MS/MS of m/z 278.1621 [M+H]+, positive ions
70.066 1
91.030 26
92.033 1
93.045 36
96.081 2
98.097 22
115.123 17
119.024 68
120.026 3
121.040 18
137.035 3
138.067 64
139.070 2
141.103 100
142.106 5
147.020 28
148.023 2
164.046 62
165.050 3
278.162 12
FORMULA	C13H19N5O2
GROUPS	amide; tertiary amine; urea; pyridine; piperidine
SMILES	CN1CCC(NC(=O)Nc2cccc(C(N)=O)n2)CC1
INSTRUMENT	Bruker timsTOF Pro 2
COLLISION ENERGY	20/40/60 eV combined
